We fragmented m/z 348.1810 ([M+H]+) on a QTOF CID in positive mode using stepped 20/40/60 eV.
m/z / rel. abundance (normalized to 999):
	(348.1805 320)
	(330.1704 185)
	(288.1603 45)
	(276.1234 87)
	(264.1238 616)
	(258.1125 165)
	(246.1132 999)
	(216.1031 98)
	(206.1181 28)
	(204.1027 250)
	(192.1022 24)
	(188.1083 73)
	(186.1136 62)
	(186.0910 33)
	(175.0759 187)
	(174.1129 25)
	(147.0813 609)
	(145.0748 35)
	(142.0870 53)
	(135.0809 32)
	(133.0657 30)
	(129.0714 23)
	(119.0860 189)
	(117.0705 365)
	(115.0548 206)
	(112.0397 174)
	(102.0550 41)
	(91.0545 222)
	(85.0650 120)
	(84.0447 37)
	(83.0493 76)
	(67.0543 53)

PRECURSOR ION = C19H26NO5+
FRAGMENTS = 264.1238 C14H18NO4+, 246.1132 C14H16NO3+, 204.1027 C12H14NO2+, 147.0813 C10H11O+, 117.0705 C9H9+
DIAGNOSTIC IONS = 91.0545 = benzyl/tropylium
FORMULA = C19H25NO5
RDBE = 8
GROUPS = carboxylic acid; amide; benzene ring
SMILES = O=C(O)CCN(C(=O)COc1ccc2c(c1)CCC2)C1CCOCC1
